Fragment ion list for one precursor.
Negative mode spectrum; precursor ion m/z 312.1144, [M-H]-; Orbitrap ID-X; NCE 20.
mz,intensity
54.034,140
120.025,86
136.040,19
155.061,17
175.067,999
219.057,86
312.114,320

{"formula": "C17H16FN3O2", "smiles": "Cn1nc(-c2ccc(F)cc2)cc1C(=O)NCCc1ccoc1"}
